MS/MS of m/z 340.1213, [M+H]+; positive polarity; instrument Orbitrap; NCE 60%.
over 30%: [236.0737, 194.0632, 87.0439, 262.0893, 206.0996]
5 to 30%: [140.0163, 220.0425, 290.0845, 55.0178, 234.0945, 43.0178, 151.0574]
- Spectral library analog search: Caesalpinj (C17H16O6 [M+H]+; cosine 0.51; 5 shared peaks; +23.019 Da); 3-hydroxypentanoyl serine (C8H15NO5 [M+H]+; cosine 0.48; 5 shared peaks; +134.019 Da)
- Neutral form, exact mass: 339.1140
- Formula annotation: C16H21NO5S
- Annotate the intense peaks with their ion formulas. 262.0893 C14H16NO2S+, 236.0737 C12H14NO2S+, 206.0996 C12H16NS+, 194.0632 C10H12NOS+, 87.0439 C4H7O2+
- Any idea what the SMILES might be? COC(=O)c1c(NC(=O)CCCC(=O)O)sc2c1CCCCC2
